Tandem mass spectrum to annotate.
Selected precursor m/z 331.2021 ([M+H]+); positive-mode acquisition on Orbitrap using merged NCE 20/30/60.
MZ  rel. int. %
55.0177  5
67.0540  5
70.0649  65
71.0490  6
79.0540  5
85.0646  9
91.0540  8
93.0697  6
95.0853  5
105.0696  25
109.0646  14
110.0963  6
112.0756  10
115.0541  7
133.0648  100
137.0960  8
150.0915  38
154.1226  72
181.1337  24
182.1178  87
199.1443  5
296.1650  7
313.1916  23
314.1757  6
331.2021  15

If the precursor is [M+H]+, then M = 331.2021 - 1.0073 = 330.1948 Da.
Got 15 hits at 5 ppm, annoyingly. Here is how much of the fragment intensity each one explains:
C12H26N8OS -0.6 ppm, 99%
C19H26N2O3 +1.5 ppm, 99%
C16H27FN2O4 -2.0 ppm, 79%
C13H27N6O2P +4.6 ppm, 92%
Coverage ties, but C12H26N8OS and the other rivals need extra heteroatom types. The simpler C19H26N2O3 is right (+1.5 ppm; RDBE 8).
Reading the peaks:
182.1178 C10H16NO2+, loss of C9H11NO
181.1337 C10H17N2O+, loss of C9H10O2
154.1226 C9H16NO+, loss of C10H11NO2
150.0915 C9H12NO+, loss of C10H15NO2
133.0648 C9H9O+, loss of C10H18N2O2
105.0696 C8H9+, loss of C11H18N2O3
70.0649 C4H8N+, loss of C15H19NO3
Which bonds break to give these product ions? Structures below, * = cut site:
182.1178 *C(=O)C1(N)C2CCCOC2C1(C)C
154.1226 *C1(N)C2CCCOC2C1(C)C
150.0915 *NC1c2ccccc2CC1O
133.0648 *C1c2ccccc2CC1O
Compound: CC1(C)C2OCCCC2C1(N)C(=O)NC1c2ccccc2CC1O; Formula: C19H26N2O3
